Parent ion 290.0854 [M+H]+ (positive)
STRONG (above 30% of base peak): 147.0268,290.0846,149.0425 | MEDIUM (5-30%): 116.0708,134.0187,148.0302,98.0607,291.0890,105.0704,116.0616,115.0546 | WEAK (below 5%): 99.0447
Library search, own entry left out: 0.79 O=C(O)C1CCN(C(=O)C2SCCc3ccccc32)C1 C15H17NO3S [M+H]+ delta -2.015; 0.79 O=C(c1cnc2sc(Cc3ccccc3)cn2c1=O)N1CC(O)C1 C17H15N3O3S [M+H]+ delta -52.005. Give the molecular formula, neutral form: C15H15NO3S. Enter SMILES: O=C(Cc1csc2ccccc12)NC1CC(C(=O)O)C1. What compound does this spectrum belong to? (1s,3s)-3-[2-(1-benzothiophen-3-yl)acetamido]cyclobutane-1-carboxylic acid. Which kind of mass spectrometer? Bruker timsTOF Pro 2. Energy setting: stepped 20/40/60 eV. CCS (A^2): 171.9.
